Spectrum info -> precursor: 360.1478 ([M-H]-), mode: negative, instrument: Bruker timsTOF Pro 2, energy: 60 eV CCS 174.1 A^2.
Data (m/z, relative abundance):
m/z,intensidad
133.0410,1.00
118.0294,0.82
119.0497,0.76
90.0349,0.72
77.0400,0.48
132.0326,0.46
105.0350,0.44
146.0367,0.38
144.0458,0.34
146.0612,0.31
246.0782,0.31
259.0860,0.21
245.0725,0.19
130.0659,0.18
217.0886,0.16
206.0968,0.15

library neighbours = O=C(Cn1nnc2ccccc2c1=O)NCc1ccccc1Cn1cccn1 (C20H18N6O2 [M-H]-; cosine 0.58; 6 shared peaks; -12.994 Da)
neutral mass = 361.1539
formula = C20H19N5O2
fragments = 146.0367 C7H4N3O-, 130.0659 C9H8N-
smiles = Cc1cc2cc(CNC(=O)CCn3nnc4ccccc4c3=O)ccc2[nH]1
